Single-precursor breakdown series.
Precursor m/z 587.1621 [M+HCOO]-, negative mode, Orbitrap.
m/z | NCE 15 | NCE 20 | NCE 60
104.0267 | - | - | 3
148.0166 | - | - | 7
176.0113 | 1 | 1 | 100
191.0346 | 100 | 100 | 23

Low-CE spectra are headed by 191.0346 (C10H7O4-); high-CE spectra are headed by 176.0113 (C9H4O4-).
FORMULA	C24H30O14
CLASS	Phenylpropanoids and polyketides > Coumarins and derivatives > Coumarin glycosides
SMILES	COc1cc2ccc(=O)oc2cc1OC1OC(COC2OC(C)C(O)C(O)C2O)C(O)C(OC(C)=O)C1O
